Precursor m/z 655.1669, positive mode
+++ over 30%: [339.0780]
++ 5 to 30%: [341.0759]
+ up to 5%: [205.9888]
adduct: [2M+Na]+
formula: C16H16N2O3S
smiles: O=C(CS(=O)(=O)c1ccccn1)N1CCCc2ccccc21
instrument: Bruker timsTOF Pro 2
collision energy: 20/40/60 eV combined
ccs: 251.4
